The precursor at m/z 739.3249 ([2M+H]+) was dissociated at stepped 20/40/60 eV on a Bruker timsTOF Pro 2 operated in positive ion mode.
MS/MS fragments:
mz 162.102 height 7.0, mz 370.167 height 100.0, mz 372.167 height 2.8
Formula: C19H20FN5O2. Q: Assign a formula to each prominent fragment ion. 370.167 C19H21FN5O2+, 162.102 C9H12N3+. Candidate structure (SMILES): O=C1CC(C(=O)NC2CCCN(c3cccnn3)C2)c2ccc(F)cc2N1.
